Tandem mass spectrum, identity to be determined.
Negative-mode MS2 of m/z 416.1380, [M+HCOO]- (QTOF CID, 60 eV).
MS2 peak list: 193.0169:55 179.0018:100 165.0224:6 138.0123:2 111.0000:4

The [M+HCOO]- assignment implies a neutral mass of 416.1380 - 44.9982 = 371.1398 Da.
Note: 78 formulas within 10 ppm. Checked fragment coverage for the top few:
C19H22N3O3P -0.2 ppm, 100%
C20H22ClN3O2 -0.7 ppm, 100%
C15H23Cl2N7 +1.6 ppm, 100%
Equal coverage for C20H22ClN3O2 and C15H23Cl2N7 in the MS/MS; the formula we report is C20H22ClN3O2 (-0.7 ppm, RDBE 11).
Diagnostic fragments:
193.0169 C9H6ClN2O-, loss of C12H17NO3
179.0018 C8H4ClN2O-, loss of C13H19NO3
165.0224 C8H6ClN2-, loss of C13H17NO4
Identified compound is N-(adamantan-1-yl)-2-(6-chloro-4-oxo-3,4-dihydroquinazolin-3-yl)acetamide; C20H22ClN3O2; O=C(Cn1cnc2ccc(Cl)cc2c1=O)NC12CC3CC(CC(C3)C1)C2
